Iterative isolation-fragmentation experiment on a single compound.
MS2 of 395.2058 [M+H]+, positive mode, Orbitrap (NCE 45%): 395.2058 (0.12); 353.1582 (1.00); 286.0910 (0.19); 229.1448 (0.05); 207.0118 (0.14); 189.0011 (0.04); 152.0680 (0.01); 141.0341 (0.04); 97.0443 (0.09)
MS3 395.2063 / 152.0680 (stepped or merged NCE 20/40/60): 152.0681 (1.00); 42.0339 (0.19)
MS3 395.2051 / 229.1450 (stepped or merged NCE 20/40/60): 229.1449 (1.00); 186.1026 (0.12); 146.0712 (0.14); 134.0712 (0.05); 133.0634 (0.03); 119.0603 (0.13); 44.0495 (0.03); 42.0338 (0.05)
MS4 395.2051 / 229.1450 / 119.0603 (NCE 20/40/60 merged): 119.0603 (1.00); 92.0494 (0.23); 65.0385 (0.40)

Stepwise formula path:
C20H26F3N4O+, minus C14H17N3O gives C6H9F3N+
C20H26F3N4O+, minus C7H9F3O gives C13H17N4+, minus C6H10N2 gives C7H7N2+
Formula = C20H25F3N4O
Smiles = CC(C)n1c(N2CC3CN(C(=O)CCC(F)(F)F)CC3C2)nc2ccccc21
